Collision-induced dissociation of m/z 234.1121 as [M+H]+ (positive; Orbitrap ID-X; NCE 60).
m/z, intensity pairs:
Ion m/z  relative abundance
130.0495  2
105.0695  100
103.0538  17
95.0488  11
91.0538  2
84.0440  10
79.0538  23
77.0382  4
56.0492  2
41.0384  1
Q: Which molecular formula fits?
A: C13H15NO3
Q: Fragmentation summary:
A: 105.0695 C8H9+; 103.0538 C8H7+; 79.0538 C6H7+
Q: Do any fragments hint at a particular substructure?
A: 77.0382 = phenyl
Q: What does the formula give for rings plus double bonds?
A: 7
Q: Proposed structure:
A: CC(c1ccccc1)N1CC(C(=O)O)CC1=O
